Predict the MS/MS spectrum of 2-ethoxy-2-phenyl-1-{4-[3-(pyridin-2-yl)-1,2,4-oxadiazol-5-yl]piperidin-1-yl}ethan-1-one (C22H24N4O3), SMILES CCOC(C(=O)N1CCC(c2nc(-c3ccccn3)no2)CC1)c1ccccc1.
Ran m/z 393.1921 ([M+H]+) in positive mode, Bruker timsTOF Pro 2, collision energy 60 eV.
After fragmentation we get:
big peaks (30-100%): [91.055 132.046 172.113 200.108]
mid-size peaks (5-30%): [78.035 82.066 105.046 118.066 128.063 131.050 144.046]
CCS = 184.4
